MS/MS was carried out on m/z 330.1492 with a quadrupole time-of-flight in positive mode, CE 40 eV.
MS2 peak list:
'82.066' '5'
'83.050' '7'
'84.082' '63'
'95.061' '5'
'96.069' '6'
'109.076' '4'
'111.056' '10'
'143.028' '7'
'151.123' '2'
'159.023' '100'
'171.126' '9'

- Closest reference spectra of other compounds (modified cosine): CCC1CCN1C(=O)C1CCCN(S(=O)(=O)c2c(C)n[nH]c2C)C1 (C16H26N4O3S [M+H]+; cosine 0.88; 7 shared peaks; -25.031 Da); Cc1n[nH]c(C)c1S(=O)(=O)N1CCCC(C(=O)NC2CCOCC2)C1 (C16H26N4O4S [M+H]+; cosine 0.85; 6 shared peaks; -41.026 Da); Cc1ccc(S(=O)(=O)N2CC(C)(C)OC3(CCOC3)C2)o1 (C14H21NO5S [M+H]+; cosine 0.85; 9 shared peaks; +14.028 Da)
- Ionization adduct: [M+H]+
- Possible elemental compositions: C14H29ClFNS2 (+1.6 ppm), C14H23N3O4S (+3.0 ppm), C18H15N7 (+9.2 ppm); 48 CHNOPSFCl formulas within 10 ppm
- what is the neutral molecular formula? C14H23N3O4S
- Write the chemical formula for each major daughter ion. 171.126 C9H17NO2+; 143.028 C5H7N2OS+; 84.082 C5H10N+
- What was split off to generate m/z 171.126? C5H7N2O2S
- Propose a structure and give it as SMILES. Cc1c(S(=O)(=O)N2CC(C)(C)OC3(CCOC3)C2)cnn1C
